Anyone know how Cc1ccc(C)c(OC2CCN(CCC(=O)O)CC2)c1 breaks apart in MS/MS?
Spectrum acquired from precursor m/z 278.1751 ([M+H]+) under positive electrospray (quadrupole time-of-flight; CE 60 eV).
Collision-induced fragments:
  (98.0966 100) C6H12N+
  (96.0809 31) C6H10N+
  (84.0808 26) C5H10N+
  (105.0700 16) C8H9+
  (70.0651 14) C4H8N+
  (119.0860 12) C9H11+
  (82.0655 11) C5H8N+
  (77.0386 10) C6H5+
  (79.0547 8) C6H7+
  (68.0497 7) C4H6N+
  (84.0443 7) C4H6NO+
  (91.0542 6) C7H7+
Collision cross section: 171.1
